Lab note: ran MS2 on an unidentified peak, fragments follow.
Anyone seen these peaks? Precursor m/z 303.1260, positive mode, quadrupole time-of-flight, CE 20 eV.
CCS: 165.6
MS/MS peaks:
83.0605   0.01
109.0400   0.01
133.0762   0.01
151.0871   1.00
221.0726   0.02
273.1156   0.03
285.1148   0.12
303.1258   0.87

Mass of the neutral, [M+H]+ basis: 303.1260 - 1.0073 = 302.1187 Da
Formula: C15H15FN4O2, +2.7 ppm, RDBE 10 (one of 42 candidates at 10 ppm).
How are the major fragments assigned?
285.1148 C15H14FN4O+, loss of water (H2O)
273.1156 C14H14FN4O+, loss of formaldehyde (CH2O)
151.0871 C8H11N2O+, loss of C7H5FN2O
Fragment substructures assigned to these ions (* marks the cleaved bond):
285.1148 *CCC(Nc1nc2cc(F)ccc2o1)C(*)c1nccn1C
273.1156 *CC(Nc1nc2cc(F)ccc2o1)C(*)c1nccn1C
151.0871 *C1CCOC1c1nccn1C
Everything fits 5-fluoro-N-[(2S,3S)-2-(1-methyl-1H-imidazol-2-yl)oxolan-3-yl]-1,3-benzoxazol-2-amine, C15H15FN4O2, SMILES Cn1ccnc1C1OCCC1Nc1nc2cc(F)ccc2o1.
